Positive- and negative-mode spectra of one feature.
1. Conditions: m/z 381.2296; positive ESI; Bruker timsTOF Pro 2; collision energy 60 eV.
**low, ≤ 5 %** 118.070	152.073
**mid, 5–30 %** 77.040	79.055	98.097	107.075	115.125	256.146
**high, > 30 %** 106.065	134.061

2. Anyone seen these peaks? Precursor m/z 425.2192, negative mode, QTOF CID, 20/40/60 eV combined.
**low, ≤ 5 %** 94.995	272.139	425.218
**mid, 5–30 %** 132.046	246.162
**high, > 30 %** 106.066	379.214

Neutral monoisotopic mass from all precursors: 380.2223 from 381.2296 as [M+H]+, 380.2210 from 425.2192 as [M+HCOO]-.
Molecular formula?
C22H28N4O2
Product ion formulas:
from the [M+H]+ precursor, 134.061 C8H8NO+; 115.125 C6H15N2+; 106.065 C7H8N+; 98.097 C6H12N+; 79.055 C6H7+
In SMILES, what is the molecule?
Cc1ccncc1CC(=O)NCC1CCCN(C(=O)Cc2cnccc2C)C1
